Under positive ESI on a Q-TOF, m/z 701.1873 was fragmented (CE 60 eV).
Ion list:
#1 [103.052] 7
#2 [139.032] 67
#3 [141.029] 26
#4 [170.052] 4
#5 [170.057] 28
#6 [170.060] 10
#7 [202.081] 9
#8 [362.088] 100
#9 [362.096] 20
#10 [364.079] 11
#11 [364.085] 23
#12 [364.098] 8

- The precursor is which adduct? [2M+Na]+
- Which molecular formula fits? C15H18ClN3O4
- Deduced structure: COCc1nn(CC(=O)N(C)C(C)c2ccc(Cl)cc2)c(=O)o1
- Exam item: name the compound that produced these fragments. N-[1-(4-chlorophenyl)ethyl]-2-[5-(methoxymethyl)-2-oxo-2,3-dihydro-1,3,4-oxadiazol-3-yl]-N-methylacetamide
